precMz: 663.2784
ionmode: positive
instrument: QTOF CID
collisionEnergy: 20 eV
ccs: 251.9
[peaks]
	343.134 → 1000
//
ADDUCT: [2M+Na]+
NEUTRAL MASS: 320.1449
FORMULA: C16H18F2N4O
RDBE: 9
